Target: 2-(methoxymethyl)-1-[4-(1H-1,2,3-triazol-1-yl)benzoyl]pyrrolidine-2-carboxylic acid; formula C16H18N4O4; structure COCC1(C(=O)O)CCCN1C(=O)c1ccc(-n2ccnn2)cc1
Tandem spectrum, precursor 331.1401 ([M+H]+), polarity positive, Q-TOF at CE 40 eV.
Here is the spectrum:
# > 30 %
116.0502, 144.0457
# 5–30 %
89.0393, 104.0263, 114.0921, 145.0550, 227.1299, 231.0902, 255.1246, 271.1085
# ≤ 5 %
75.0235, 82.0660, 172.0516, 287.1504
CCS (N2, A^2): 178.1
